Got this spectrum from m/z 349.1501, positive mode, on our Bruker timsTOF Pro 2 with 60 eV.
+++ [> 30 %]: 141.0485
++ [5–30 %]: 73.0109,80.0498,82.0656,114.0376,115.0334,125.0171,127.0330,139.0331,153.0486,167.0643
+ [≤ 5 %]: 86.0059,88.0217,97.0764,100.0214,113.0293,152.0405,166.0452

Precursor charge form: [M+H]+. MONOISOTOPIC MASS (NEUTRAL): 348.1420. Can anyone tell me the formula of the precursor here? C17H22FN4OS+. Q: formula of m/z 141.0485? C6H9N2S+. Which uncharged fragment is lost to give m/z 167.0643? C9H11FN2O. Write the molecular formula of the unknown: C17H21FN4OS. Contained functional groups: amide, tertiary amine, aniline nitrogen, benzene ring, piperazine, thiazole, aryl fluoride. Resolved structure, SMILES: Cc1cnc(N2CCN(CCC(=O)Nc3ccccc3F)CC2)s1.
